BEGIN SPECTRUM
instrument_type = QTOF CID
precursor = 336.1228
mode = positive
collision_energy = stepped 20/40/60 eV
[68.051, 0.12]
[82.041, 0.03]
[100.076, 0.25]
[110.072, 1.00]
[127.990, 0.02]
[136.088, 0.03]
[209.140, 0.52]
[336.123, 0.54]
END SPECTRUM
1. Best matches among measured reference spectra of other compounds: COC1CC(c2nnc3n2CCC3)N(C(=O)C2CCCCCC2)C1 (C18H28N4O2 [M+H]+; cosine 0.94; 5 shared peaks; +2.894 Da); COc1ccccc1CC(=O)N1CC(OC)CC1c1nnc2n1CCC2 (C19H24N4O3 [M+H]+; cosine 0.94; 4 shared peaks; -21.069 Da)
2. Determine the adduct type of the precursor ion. [M+H]+
3. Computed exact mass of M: 335.1149
4. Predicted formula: C15H18ClN5O2
5. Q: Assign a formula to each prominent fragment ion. 209.140 C10H17N4O+, 110.072 C5H8N3+, 100.076 C5H10NO+, 82.041 C3H4N3+, 68.051 C4H6N+
6. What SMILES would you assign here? COC1CC(c2nnc3n2CCC3)N(C(=O)c2cc(Cl)c[nH]2)C1
